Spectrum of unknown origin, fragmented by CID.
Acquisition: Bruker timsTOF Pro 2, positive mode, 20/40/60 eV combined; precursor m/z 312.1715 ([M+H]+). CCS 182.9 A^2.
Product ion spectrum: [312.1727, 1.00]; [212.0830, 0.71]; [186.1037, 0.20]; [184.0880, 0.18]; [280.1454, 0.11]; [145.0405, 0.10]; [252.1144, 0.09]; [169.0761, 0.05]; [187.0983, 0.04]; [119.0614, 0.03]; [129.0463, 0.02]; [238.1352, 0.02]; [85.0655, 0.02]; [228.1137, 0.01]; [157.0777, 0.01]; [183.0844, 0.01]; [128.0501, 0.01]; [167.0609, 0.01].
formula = C18H21N3O2
smiles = COC1(CC(=O)Nc2ccc(-c3nccc(C)n3)cc2)CCC1
